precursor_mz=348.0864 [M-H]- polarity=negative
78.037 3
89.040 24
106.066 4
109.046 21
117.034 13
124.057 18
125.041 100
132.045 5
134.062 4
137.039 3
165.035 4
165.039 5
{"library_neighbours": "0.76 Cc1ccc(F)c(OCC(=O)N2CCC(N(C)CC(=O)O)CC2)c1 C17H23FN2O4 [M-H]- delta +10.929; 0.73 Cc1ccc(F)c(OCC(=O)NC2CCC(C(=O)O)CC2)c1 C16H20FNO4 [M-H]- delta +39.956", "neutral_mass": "349.0937", "candidate_formulas": "C15H15F4NO4 (-0.1 ppm), C14H16N5O4P (-0.9 ppm), C9H20FN3O8S (-5.3 ppm), C11H24ClNO7S (-7.2 ppm); 94 CHNOPSFCl formulas within 10 ppm", "formula": "C15H15F4NO4", "smiles": "OC(=O)C1(C(F)(F)F)CCN(C(=O)COc2cc(C)ccc2F)C1", "name": "1-[2-(2-fluoro-5-methylphenoxy)acetyl]-3-(trifluoromethyl)pyrrolidine-3-carboxylic acid", "instrument": "Bruker timsTOF Pro 2", "collision_energy": "60 eV", "ccs": "169.0"}
